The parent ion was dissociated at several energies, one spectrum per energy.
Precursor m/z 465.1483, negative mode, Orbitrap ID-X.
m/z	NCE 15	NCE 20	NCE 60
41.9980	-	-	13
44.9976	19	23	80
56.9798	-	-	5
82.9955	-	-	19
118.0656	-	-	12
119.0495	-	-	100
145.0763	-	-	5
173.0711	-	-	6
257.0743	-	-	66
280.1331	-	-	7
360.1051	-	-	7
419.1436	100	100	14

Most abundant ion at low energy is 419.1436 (C24H23N2O3S-); at high energy it is 119.0495 (C8H7O-).
{"adduct": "[M+HCOO]-", "fragments": "419.1436 C24H23N2O3S-; 257.0743 C14H13N2OS-; 119.0495 C8H7O-; 118.0656 C8H8N-; 82.9955 C4H3S-; 41.9980 CNO-", "formula": "C24H24N2O3S", "smiles": "c1(NC(=O)CCc2ccc(OC)cc2)ccc2c(c1)CN(C(=O)c1cccs1)CC2"}
